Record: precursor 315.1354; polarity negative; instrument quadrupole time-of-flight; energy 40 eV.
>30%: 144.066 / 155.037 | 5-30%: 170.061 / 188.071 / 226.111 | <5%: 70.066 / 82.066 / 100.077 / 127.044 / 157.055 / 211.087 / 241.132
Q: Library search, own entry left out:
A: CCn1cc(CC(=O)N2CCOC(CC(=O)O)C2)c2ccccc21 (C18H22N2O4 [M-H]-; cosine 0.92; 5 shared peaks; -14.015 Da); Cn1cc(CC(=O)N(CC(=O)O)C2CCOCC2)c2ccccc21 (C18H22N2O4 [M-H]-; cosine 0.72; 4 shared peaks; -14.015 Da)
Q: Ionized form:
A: [M-H]-
Q: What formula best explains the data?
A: C17H20N2O4
Q: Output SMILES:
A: Cn1cc(CC(=O)N2CCOC(CC(=O)O)C2)c2ccccc21
